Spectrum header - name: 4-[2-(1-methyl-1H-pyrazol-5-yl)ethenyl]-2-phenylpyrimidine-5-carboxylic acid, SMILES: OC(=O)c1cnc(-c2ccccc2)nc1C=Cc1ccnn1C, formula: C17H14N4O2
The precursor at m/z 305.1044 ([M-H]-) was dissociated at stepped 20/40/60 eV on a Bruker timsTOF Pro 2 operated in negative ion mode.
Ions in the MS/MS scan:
{67.0301, 3} [C3H3N2-]  {193.0765, 11} [C13H9N2-]  {234.1039, 3}  {245.0836, 8} [C15H9N4-]  {246.0911, 8}  {259.1009, 2} [C16H11N4-]  {261.1147, 100} [C16H13N4-].
Ion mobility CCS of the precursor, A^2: 177.6
